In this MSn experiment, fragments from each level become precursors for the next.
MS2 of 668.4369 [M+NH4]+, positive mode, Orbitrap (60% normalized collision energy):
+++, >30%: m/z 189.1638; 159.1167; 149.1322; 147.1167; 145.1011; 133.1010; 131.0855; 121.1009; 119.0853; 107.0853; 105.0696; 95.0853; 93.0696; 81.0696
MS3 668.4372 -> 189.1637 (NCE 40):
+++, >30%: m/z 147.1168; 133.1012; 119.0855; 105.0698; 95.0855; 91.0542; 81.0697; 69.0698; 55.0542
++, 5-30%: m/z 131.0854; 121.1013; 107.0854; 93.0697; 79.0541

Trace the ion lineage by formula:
C36H62NO10+ -(C22H41NO10)-> C14H21+
Deduce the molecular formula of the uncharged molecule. C36H58O10
To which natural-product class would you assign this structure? Terpenoids; Triterpenoids; Ursane and Taraxastane triterpenoids
SMILES: CC1CCC2(C(=O)OC3OC(CO)C(O)C(O)C3O)CCC3(C)C(=CCC4C5(C)CCC(O)C(C)(CO)C5CCC43C)C2C1(C)O
Exam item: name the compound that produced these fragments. Pedunculoside
Organism(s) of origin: Ilex rotunda, Rubus ellipticus, Rubus crataegifolius, Ilex taubertiana, among others
